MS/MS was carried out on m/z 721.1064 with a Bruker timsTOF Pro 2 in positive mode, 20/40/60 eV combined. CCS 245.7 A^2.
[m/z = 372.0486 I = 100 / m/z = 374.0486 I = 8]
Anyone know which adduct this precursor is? [2M+Na]+
Neutral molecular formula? C17H13F2NO3S
